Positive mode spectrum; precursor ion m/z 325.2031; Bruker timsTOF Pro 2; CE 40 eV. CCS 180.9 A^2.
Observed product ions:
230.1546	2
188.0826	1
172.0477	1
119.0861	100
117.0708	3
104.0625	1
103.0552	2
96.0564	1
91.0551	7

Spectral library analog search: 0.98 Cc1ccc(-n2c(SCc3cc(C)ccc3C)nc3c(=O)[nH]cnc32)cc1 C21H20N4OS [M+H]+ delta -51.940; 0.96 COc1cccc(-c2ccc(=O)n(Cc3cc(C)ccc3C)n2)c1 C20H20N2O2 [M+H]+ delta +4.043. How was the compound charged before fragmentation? [M+H]+. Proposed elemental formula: C19H24N4O. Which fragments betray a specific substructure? 91.0551 = benzyl/tropylium. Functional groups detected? amide, tertiary amine, benzene ring, piperidine, pyrimidine. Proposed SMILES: Cc1ccc(C)c(CN2CCC(C(=O)Nc3ncccn3)CC2)c1.
